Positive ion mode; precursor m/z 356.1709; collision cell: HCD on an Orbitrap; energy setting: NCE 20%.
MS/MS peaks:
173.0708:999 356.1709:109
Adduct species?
[M+H]+
Give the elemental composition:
C18H21N5O3
Elemental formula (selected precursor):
C18H22N5O3+
Which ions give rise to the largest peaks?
173.0708 C10H9N2O+
Elucidated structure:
CN1C(=O)NC2(CCN(C(=O)c3cc(C#N)cc(N(C)C)c3)CC2)C1=O
